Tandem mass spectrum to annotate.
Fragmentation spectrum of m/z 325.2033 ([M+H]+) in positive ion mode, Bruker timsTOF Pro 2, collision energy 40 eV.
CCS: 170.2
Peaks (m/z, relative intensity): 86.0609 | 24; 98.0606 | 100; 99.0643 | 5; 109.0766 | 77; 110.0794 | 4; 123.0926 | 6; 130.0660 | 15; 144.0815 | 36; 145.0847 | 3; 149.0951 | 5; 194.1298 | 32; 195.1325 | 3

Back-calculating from [M+H]+, 325.2033 - 1.0073 yields a neutral mass of 324.1960 Da.
A 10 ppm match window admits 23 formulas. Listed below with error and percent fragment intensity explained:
C16H25FN4O2 -0.4 ppm, 96%
C19H24N4O +3.1 ppm, 95%
C9H22F2N10O +4.4 ppm, 90%
C16H28N4OS -7.3 ppm, 95%
Parsimony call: C19H24N4O (+3.1 ppm, RDBE 10) beats C16H25FN4O2, which covers the fragments equally but needs more heteroatom kinds.
Annotated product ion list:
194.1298 C10H16N3O+, loss of C9H9N
144.0815 C10H10N+, loss of C9H15N3O
130.0660 C9H8N+, loss of C10H17N3O; indolylmethyl (quinolinium)
123.0926 C7H11N2+, loss of C12H14N2O
109.0766 C6H9N2+, loss of C13H16N2O
98.0606 C5H8NO+, loss of C14H17N3
86.0609 C4H8NO+, loss of C15H17N3
These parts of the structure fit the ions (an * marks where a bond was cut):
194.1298 *C1COCCN1CCc1ccnn1C
144.0815 *C(*)Cc1c[nH]c2ccccc12
130.0660 *Cc1c[nH]c2ccccc12
109.0766 *CCc1ccnn1C
Hence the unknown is Cn1nccc1CCN1CCOCC1Cc1c[nH]c2ccccc12, corresponding to C19H24N4O.
